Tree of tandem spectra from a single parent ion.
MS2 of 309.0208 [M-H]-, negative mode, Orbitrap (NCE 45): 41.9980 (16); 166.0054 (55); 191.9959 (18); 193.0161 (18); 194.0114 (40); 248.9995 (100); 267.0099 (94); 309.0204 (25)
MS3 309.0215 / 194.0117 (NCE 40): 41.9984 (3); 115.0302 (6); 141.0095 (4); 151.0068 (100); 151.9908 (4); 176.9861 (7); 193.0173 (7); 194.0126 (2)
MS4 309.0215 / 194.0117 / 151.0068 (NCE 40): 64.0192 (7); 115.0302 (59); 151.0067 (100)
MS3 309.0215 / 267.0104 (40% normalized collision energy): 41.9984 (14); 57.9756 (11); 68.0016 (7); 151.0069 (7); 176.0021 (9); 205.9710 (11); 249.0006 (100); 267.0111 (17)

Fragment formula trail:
C12H10ClN4O2S-, minus C2H2O gives C10H8ClN4OS-
FORMULA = C12H11ClN4O2S
SMILES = c1(-c2n[nH]c(SC)nc2=O)cc(Cl)ccc1NC(C)=O
